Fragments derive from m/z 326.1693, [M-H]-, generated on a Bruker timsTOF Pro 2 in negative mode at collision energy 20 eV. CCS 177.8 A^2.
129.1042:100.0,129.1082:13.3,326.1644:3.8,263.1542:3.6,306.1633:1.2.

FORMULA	C16H23F2N3O2
NAME	N-tert-butyl-2-({[1-(2,5-difluorophenyl)propyl]carbamoyl}amino)acetamide
SMILES	CCC(NC(=O)NCC(=O)NC(C)(C)C)c1cc(F)ccc1F
